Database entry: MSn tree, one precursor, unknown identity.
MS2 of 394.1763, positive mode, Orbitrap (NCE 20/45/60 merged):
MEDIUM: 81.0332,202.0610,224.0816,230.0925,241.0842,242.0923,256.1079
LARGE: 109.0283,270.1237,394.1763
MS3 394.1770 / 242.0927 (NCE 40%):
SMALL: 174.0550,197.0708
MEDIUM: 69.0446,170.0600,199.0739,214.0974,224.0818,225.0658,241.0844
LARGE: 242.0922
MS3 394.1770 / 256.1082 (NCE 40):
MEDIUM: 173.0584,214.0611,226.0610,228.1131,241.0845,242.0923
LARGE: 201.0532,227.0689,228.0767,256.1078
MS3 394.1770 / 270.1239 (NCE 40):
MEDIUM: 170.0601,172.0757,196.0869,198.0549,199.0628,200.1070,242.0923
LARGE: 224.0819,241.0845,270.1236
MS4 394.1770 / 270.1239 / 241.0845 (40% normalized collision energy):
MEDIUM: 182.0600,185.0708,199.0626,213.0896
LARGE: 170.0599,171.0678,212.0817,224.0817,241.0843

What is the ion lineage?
C22H24N3O4+, minus C9H12O2 gives C13H12N3O2+
C22H24N3O4+, minus C8H10O2 gives C14H14N3O2+
Adduct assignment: [M+H]+. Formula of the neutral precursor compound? C22H23N3O4. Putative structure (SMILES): C=C(C)COc1ccc(-c2nc(N)ncc2Oc2ccccc2OCC)c(O)c1.
